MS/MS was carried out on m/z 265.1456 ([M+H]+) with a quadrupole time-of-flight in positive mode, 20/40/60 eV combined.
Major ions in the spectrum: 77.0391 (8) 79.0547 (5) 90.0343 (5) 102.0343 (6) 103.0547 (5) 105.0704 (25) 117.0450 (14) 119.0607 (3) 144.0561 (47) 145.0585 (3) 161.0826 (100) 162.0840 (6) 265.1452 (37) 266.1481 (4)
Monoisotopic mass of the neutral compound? 264.1375. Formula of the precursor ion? C16H17N4+. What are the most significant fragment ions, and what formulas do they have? 161.0826 C8H9N4+, 144.0561 C8H6N3+, 105.0704 C8H9+, 103.0547 C8H7+, 102.0343 C7H4N+, 79.0547 C6H7+, 77.0391 C6H5+. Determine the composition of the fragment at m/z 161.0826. C8H9N4+. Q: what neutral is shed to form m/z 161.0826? C8H8. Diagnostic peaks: 77.0391 = phenyl. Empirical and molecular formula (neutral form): C16H16N4. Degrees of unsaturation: 11. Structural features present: aniline nitrogen; benzene ring; pyrimidine. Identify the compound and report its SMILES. CC(Nc1nc(N)nc2ccccc12)c1ccccc1.
